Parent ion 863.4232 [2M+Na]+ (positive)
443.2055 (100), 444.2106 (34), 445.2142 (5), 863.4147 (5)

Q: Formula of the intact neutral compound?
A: C24H28N4O3
Q: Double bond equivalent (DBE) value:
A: 13
Q: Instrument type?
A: Bruker timsTOF Pro 2
Q: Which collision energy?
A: 20 eV
Q: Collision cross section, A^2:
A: 283.7
